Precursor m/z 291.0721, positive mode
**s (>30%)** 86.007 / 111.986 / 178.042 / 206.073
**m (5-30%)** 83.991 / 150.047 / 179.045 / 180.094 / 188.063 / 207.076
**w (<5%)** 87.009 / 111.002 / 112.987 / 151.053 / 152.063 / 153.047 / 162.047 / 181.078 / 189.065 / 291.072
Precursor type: [M+H]+
Exact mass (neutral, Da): 290.0638
Give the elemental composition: C13H11FN4OS
MS2 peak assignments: 206.073 C10H9FN3O+, 188.063 C10H7FN3+, 180.094 C9H11FN3+, 178.042 C8H5FN3O+, 150.047 C7H5FN3+, 111.986 C4H2NOS+
Deduced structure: CCn1c(NC(=O)c2cscn2)nc2cc(F)ccc21
Instrument: Bruker timsTOF Pro 2
Energy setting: 40 eV
